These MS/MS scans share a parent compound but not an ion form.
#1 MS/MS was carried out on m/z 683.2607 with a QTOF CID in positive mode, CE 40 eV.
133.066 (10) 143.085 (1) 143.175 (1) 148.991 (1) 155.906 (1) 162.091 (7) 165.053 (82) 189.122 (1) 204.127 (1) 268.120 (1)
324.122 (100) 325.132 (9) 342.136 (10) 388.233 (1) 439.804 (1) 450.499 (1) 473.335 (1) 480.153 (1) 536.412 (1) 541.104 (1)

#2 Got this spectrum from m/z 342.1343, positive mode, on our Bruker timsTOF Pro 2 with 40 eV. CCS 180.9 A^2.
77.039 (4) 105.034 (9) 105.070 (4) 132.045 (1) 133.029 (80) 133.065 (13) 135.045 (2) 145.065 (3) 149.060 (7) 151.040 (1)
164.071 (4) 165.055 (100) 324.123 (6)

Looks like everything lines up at 341.1267 from 683.2607 as [2M+H]+, 341.1270 from 342.1343 as [M+H]+ neutral.
From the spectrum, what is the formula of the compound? C19H19NO5. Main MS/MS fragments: from the [M+H]+ precursor, 165.055 C9H9O3+; 149.060 C9H9O2+; 133.065 C9H9O+; 133.029 C8H5O2+; 105.034 C7H5O+. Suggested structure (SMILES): COc1ccc(CNC(=O)C2CCOc3ccccc32)cc1C(=O)O. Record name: 5-{[(3,4-dihydro-2H-1-benzopyran-4-yl)formamido]methyl}-2-methoxybenzoic acid.
